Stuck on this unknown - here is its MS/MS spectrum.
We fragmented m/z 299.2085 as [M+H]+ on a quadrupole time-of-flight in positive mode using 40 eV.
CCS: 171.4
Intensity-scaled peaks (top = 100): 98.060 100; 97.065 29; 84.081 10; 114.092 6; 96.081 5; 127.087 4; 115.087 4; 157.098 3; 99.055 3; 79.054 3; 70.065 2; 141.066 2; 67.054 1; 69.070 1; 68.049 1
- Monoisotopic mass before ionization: 298.2005
- Give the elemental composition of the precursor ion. C14H27N4O3+
- What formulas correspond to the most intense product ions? 98.060 C5H8NO+; 97.065 C6H9O+; 84.081 C5H10N+
- formula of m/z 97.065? C6H9O+
- Loss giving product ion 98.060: C9H19N3O2
- Any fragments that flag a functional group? 70.065 = pyrrolinium (proline/pyrrolidine immonium)
- What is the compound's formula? C14H26N4O3
- Double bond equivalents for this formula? 4
- List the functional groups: lactam; tertiary amine; urea
- Compound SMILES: CN1CC(NC(=O)NCC2(N(C)C)CCOCC2)CC1=O
